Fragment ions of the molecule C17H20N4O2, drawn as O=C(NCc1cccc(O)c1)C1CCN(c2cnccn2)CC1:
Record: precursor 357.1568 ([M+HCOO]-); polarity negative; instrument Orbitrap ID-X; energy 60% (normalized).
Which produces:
{94.0412 <100> 44.9980 <52> 41.9984 <34> 148.0408 <26> 120.0458 <10> 216.1039 <8> 122.0615 <7> 204.1036 <6> 93.0347 <4> 162.1042 <3>}
